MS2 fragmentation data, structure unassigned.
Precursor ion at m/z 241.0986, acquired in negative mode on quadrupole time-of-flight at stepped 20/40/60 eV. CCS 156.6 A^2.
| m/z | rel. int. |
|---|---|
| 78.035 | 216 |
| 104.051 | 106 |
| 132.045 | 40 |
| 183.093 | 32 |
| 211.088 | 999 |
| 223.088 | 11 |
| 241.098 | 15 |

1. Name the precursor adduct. [M-H]-
2. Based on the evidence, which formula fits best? C14H14N2O2
3. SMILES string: O=C(NC(CO)c1ccccc1)c1ccncc1
